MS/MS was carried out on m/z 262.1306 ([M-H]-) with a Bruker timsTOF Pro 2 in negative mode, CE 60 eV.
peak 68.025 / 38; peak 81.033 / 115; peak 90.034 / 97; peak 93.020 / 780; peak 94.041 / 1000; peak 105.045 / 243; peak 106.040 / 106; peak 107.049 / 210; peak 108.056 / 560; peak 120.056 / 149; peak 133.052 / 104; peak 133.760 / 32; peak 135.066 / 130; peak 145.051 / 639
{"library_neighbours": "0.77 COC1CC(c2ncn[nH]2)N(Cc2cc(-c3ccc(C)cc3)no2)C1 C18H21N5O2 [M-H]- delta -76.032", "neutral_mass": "263.1382", "candidate_formulas": "C12H17N5O2 (-1.3 ppm), C11H21NO6 (+3.8 ppm), C9H18FN5O3 (-5.7 ppm), C10H22N3O3P (-7.6 ppm), C11H22ClN3O2 (-8.3 ppm); 10 CHNOPSFCl formulas within 10 ppm", "formula": "C12H17N5O2", "fragments": "145.051 C7H5N4-, 108.056 C5H6N3-, 105.045 C6H5N2-, 94.041 C4H4N3-, 93.020 C3HN4-", "smiles": "COC1CC(c2ncn[nH]2)N(Cc2cc(C)no2)C1"}
